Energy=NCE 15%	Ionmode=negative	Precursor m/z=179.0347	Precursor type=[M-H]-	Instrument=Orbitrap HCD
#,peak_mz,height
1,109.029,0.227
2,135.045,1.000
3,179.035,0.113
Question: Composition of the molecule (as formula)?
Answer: C9H8O4
Question: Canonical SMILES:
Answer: O=C(O)C1COc2ccccc2O1
